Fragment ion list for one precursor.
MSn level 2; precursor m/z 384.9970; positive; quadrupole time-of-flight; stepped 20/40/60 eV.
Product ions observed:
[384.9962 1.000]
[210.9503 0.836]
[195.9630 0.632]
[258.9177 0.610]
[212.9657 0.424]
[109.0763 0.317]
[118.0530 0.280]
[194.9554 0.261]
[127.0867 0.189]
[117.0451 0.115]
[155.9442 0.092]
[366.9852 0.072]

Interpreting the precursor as [M+H]+ gives M = 384.9970 - 1.0073, i.e. 383.9897 Da.
Elemental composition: C13H13BrN4O3S, +1.4 ppm, RDBE 9.
Proposed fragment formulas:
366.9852 C13H12BrN4O2S+, loss of water (H2O)
258.9177 C7H4BrN2O2S+, loss of C6H10N2O
195.9630 C7H5BrN2+, loss of C6H9N2O3S
194.9554 C7H4BrN2+, loss of C6H10N2O3S
127.0867 C6H11N2O+, loss of C7H3BrN2O2S
118.0530 C7H6N2+, loss of C6H8BrN2O3S
117.0451 C7H5N2+, loss of C6H9BrN2O3S
109.0763 C6H9N2+, loss of C7H5BrN2O3S
Suggested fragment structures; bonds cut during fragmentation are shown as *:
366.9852 *C1(CC#N)CCN(S(=O)(=O)c2c[nH]c3ncc(Br)cc23)C1
258.9177 *S(=O)(=O)c1c[nH]c2ncc(Br)cc12
195.9630 *c1c[nH]c2ncc(Br)cc12
194.9554 *c1c[nH]c2ncc(Br)cc12
Spectrum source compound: N#CCC1(O)CCN(S(=O)(=O)c2c[nH]c3ncc(Br)cc23)C1, C13H13BrN4O3S.
